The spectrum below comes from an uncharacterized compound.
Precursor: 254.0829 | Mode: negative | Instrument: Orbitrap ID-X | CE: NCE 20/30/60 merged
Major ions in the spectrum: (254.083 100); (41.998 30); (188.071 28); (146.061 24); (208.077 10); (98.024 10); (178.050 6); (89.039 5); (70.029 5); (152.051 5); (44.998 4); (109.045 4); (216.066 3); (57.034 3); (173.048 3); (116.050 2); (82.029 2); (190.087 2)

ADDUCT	[M-H]-
FORMULA	C12H14FNO4
SMILES	Cc1ccc(F)c(C(=O)NCC(C)(O)C(=O)O)c1
